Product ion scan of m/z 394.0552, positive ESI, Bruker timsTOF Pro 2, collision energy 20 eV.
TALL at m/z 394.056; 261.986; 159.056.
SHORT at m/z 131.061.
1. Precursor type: [M+H]+
2. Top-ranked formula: C20H16BrN3O
3. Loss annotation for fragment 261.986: C8H8N2
4. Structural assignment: CN(C(=O)c1ccc(-c2ccccc2Br)n1C)c1cccc(C#N)c1
